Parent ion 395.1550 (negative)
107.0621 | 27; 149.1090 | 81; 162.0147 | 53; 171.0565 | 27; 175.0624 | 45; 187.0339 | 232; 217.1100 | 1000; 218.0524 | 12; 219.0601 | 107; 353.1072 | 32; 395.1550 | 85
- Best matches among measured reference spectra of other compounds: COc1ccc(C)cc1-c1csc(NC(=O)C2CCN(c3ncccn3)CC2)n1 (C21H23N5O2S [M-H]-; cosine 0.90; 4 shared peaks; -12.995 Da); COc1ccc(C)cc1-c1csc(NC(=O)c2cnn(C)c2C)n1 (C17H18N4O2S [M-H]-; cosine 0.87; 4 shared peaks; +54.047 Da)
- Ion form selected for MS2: [M-H]-
- Deduce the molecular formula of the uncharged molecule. C21H24N4O2S
- Main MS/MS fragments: 219.0601 C11H11N2OS-; 187.0339 C10H7N2S-; 149.1090 C9H13N2-
- 2D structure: COc1ccc(C)cc1-c1csc(NC(=O)c2cnn(C(C)C)c2C2CC2)n1
- What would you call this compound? 5-cyclopropyl-N-[4-(2-methoxy-5-methylphenyl)-1,3-thiazol-2-yl]-1-(propan-2-yl)-1H-pyrazole-4-carboxamide
- Which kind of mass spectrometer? Bruker timsTOF Pro 2
- Energy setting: 40 eV
- CCS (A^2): 208.9
